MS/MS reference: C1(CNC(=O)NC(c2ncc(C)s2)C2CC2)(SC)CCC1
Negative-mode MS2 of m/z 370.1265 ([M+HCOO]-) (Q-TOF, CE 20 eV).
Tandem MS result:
167.0611   18%
276.1181   100%
276.1262   18%
324.1188   8%
CCS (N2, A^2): 191.1
